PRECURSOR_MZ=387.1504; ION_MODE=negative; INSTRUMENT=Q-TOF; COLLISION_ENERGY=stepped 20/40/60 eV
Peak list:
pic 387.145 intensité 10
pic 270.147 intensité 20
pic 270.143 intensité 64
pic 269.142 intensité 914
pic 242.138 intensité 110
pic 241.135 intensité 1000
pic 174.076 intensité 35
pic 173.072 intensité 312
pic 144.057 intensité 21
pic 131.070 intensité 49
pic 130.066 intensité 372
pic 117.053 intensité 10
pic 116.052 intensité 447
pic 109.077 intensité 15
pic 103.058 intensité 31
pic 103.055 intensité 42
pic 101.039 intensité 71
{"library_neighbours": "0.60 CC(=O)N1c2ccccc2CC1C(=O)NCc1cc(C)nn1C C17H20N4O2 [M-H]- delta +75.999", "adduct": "[M-H]-", "formula": "C19H24N4O3S", "smiles": "O=C(Cn1cc(-c2ccccc2)nn1)N(C1CCCC1)C1CCS(=O)(=O)C1"}
